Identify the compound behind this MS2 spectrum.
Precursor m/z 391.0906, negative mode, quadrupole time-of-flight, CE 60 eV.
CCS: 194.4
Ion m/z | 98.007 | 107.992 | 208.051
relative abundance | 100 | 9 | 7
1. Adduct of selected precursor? [M+HCOO]-
2. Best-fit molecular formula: C16H18N4OS2
3. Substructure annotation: amide; tertiary amine; nitrile; pyrrolidine; thiophene; thiazole
4. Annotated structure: CC(=O)NC1(c2nc(C)cs2)CCN(Cc2cc(C#N)cs2)C1
